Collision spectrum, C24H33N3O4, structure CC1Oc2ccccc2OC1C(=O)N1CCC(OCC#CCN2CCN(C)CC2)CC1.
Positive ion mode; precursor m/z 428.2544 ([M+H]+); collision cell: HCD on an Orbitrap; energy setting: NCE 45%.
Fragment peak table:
70.0647,74 C4H8N+ | 84.0804,40 C5H10N+ | 113.1069,100 C6H13N2+ | 149.0592,48 C9H9O2+ | 161.0707,24 | 189.0657,36 | 237.0804,44 | 428.2544,74 C24H34N3O4+
